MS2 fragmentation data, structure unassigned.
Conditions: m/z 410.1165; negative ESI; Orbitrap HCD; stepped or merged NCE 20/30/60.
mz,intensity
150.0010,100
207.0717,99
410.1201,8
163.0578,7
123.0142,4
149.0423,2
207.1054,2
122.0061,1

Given [M-H]-, one obtains M = 410.1165 + 1.0073 = 411.1238 Da.
Taking C21H21N3O4S from the 92 candidates at 5 ppm (-3.7 ppm error, RDBE 13).
Identify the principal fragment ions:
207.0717 C11H13NOS-, loss of C10H7N2O3
150.0010 C7H4NOS-, loss of C14H16N2O3
123.0142 C6H5NS-, loss of C15H15N2O4
Fragment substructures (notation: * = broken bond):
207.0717 *Sc1ccc(NC(=O)CCCC)cc1
150.0010 *Sc1ccc(NC(*)=O)cc1
123.0142 *Nc1ccc(S*)cc1
Verdict: N-[4-({[5-(2H-1,3-BENZODIOXOL-5-YL)-1,3,4-OXADIAZOL-2-YL]METHYL}SULFANYL)PHENYL]PENTANAMIDE, formula C21H21N3O4S, SMILES CCCCC(=O)Nc1ccc(SCc2nnc(-c3ccc4c(c3)OCO4)o2)cc1.
